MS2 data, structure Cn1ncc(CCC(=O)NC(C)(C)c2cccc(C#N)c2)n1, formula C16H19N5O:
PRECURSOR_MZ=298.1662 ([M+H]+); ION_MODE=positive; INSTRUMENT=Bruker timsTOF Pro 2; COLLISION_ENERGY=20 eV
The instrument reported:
m/z,Intensität,Zuordnung
155.092,19,C6H11N4O+
144.081,48,C10H10N+
138.067,100,C6H8N3O+
116.049,7,
110.072,9,C5H8N3+
96.055,3,C4H6N3+
Collision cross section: 174.2
